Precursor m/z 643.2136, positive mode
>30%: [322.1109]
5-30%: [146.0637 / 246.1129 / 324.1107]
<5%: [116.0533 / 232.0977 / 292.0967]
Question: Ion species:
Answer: [2M+H]+
Question: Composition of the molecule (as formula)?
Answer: C16H19NO4S
Question: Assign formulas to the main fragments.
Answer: 322.1109 C16H20NO4S+; 246.1129 C14H16NO3+; 146.0637 C6H12NOS+
Question: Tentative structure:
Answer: Cc1cc(=O)oc2cc(OCCN3CCS(=O)CC3)ccc12
Question: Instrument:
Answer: Bruker timsTOF Pro 2
Question: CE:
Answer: 40 eV
Question: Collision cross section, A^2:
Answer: 230.9
